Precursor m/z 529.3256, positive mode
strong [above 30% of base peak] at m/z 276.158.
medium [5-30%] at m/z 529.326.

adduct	[2M+Na]+
formula	C14H23NO3
instrument	Bruker timsTOF Pro 2
collision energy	20 eV
ccs	220.3
